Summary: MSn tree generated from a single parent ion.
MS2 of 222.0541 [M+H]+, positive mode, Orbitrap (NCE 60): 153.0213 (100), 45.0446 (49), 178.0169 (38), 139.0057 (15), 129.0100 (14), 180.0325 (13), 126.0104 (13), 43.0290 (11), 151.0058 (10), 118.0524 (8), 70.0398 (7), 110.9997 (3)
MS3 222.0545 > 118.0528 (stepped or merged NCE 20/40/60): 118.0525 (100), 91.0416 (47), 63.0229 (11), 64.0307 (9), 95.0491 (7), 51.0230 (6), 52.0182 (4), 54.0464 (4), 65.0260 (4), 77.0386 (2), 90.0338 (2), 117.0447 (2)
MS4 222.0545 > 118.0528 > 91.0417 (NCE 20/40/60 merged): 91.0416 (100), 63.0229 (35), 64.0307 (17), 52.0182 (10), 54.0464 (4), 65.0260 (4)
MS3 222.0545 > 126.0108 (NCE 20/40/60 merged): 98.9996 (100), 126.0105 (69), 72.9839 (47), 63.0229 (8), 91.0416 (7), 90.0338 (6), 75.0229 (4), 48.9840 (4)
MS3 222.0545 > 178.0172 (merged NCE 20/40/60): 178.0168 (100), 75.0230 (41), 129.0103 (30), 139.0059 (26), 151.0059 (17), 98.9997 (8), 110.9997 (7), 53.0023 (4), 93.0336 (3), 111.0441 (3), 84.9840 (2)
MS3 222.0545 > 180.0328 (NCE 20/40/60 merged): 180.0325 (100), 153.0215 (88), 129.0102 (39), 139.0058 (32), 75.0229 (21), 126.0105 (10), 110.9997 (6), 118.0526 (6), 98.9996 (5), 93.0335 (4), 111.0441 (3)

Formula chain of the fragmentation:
C9H9ClN5+ -(C3H4N4)-> C6H5ClN+
C9H9ClN5+ -(CH4N2)-> C8H5ClN3+
C9H9ClN5+ -(CH2N2)-> C8H7ClN3+
Formula: C9H8ClN5
Name: Chlorazanil
Smiles: Nc1ncnc(Nc2ccc(Cl)cc2)n1
